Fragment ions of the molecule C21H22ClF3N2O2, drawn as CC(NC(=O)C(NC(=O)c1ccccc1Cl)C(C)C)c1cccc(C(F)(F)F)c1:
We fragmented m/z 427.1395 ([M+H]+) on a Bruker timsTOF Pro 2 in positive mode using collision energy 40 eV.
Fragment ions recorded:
210.0684 (22), 173.0579 (7), 138.9951 (100)
